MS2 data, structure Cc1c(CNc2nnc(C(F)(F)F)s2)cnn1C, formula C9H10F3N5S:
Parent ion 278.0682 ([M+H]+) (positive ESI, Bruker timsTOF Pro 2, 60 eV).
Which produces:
{ion 67.0416: 3 / ion 68.0494: 9 / ion 71.9901: 4 / ion 80.0494: 14 = C5H6N+ / ion 82.0652: 29 / ion 93.0450: 3 = C5H5N2+ / ion 95.0604: 4 = C5H7N2+ / ion 107.0595: 2 = C6H7N2+ / ion 109.0761: 100 = C6H9N2+ / ion 152.9738: 7 = C3F3N2S+ / ion 182.0001: 4 = C4H3F3N3S+}
CCS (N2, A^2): 159.9
